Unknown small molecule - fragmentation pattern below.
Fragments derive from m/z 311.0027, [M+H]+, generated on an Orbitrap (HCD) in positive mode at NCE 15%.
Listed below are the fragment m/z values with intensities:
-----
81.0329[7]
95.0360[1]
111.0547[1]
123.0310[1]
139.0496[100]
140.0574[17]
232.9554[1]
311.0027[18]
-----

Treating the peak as [M+H]+ leaves a neutral of 311.0027 - 1.0073 = 309.9954 Da.
The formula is C12H11BrN2O3 (+0.4 ppm, RDBE 8).
Fragment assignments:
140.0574 C6H8N2O2+, loss of C6H4BrO
139.0496 C6H7N2O2+, loss of C6H5BrO
81.0329 C5H5O+, loss of C7H7BrN2O2
The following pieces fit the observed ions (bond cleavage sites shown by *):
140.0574 *Cc1ccc(C(=O)NN)o1
139.0496 *Cc1ccc(C(=O)NN)o1
81.0329 *Cc1ccc(*)o1
Structure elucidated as c1(OCc2ccc(C(=O)NN)o2)ccccc1Br; its formula is C12H11BrN2O3.
